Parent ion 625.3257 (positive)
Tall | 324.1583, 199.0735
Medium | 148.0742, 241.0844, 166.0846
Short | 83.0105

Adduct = [2M+Na]+
Formula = C18H23NO3
Fragments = 166.0846 C7H13NNaO2+, 148.0742 C7H11NNaO+
Smiles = c12ccc(CC(=O)N3CCCCC3CC(=O)O)cc1CCC2
Instrument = Bruker timsTOF Pro 2
Collision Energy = 60 eV
Ccs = 230.2
